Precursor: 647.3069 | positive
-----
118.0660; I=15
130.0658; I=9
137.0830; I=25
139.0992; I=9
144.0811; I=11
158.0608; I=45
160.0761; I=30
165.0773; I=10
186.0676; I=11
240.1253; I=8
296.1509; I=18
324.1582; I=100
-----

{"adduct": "[2M+H]+", "formula": "C16H17N7O", "fragments": "324.1582 C16H18N7O+, 186.0676 C10H8N3O+, 137.0830 C6H9N4+", "smiles": "Cc1c(C(=O)N2CCn3c(C)nnc3C2)nnn1-c1ccccc1", "instrument": "Bruker timsTOF Pro 2", "collision_energy": "60 eV", "ccs": "235.9"}
